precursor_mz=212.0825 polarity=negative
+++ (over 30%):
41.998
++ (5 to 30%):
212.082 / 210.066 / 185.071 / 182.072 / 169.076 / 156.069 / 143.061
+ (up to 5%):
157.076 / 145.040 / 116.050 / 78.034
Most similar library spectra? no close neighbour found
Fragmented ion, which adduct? [M-H]-
From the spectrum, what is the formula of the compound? C12H11N3O
Assign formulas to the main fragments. 156.069 C10H8N2-, 143.061 C9H7N2-, 41.998 CNO-
Motif-indicating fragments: 41.998 = cyanate
Which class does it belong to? Organoheterocyclic compounds > Pyrrolopyridines
Identify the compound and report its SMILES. O=C1NCCc2[nH]c(-c3ccncc3)cc21
Instrument: Orbitrap ID-X
Energy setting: NCE 60
